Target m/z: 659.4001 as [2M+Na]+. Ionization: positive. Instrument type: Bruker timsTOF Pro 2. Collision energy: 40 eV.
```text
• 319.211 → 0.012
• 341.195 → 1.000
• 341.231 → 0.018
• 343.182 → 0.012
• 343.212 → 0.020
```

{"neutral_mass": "318.2056", "formula": "C17H26N4O2"}
